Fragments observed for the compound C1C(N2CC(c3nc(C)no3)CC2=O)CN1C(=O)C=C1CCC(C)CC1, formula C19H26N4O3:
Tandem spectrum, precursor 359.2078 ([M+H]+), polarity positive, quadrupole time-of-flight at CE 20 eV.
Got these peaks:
137.0971 135
140.0716 25
223.1199 95
224.1036 999
359.2080 396
Collision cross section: 194.2
